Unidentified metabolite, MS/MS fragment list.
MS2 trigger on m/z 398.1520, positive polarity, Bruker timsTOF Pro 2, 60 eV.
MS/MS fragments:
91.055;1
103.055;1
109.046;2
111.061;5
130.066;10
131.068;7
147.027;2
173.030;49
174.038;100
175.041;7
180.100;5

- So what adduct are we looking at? [M+H]+
- Monoisotopic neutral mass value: 397.1436
- Which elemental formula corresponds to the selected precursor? C19H23F3N3OS+
- Assign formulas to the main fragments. 180.100 C8H13F3N+, 131.068 C7H9F2+
- What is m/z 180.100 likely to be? C8H13F3N+
- Neutral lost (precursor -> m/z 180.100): C11H10N2OS
- Formula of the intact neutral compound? C19H22F3N3OS
- From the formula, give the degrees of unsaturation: 9
- Present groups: amide; secondary amine; benzene ring; thiazole; trifluoromethyl
- Can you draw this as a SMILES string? O=C(CNC1CCCCC1C(F)(F)F)NC(c1ccccc1)c1nccs1
